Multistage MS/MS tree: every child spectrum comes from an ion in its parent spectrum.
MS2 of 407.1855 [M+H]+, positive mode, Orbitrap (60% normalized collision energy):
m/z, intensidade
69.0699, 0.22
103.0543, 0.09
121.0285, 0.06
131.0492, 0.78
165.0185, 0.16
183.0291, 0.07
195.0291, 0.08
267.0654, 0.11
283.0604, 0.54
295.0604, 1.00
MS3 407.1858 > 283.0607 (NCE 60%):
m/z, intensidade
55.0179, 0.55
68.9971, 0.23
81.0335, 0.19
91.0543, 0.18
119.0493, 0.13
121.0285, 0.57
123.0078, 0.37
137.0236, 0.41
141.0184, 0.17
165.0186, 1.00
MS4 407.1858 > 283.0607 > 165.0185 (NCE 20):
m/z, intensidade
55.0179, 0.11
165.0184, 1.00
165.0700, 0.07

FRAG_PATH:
C25H27O5+ -(C9H16)-> C16H11O5+
formula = C25H26O5
np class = Shikimates and Phenylpropanoids > Isoflavonoids
name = isolupalbigenin
smiles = CC(C)=CCc1cc(-c2coc3c(CC=C(C)C)c(O)cc(O)c3c2=O)ccc1O
reported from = Lupinus luteus, Ulex parviflorus, Ulex airensis, Erythrina vogelii and others
